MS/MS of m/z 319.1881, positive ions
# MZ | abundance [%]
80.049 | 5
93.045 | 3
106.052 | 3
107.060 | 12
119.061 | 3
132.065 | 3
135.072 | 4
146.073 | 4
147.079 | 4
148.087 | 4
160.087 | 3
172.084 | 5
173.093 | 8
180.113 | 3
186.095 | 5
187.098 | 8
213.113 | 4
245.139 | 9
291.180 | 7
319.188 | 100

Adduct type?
[M+H]+
Formula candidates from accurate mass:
C15H22N6O2 (+1.3 ppm), C13H27N4O3P (-3.9 ppm), C19H26O4 (-7.2 ppm), C15H24F6 (+8.2 ppm); 24 CHNOPSFCl formulas within 10 ppm
Best-fit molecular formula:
C15H22N6O2
Groups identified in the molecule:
methoxy, pyrrolidine, pyrimidine
In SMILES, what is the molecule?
CCOCc1nc(C)cc(N2CC(OC)C(c3c[nH]nn3)C2)n1
Which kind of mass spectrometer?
Bruker timsTOF Pro 2
Which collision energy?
stepped 20/40/60 eV
Collision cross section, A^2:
181.5
